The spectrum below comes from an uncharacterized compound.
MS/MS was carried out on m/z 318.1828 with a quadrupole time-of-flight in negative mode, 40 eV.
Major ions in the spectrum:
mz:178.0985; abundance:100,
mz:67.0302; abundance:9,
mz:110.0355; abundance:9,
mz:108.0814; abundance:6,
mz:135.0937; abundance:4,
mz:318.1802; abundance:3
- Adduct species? [M-H]-
- Top-ranked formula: C17H25N3O3
- Output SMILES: O=C(O)CC1(NC(=O)c2ccnn2C2CCCC2)CCCCC1
